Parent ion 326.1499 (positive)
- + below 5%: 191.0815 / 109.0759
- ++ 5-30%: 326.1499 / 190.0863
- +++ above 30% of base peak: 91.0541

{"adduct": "[M+H]+", "candidate_formulas": "C18H19N3O3 (-0.1 ppm), C10H20F5N3O3 (+0.4 ppm), C10H23N5O5S (+1.9 ppm); 18 CHNOPSFCl formulas within 5 ppm", "formula": "C18H19N3O3", "groups": "amide, lactam, benzene ring, pyridine, morpholine", "smiles": "O=C(NCc1ccccn1)C1COCC(=O)N1Cc1ccccc1", "instrument": "Orbitrap ID-X", "collision_energy": "NCE 30%"}
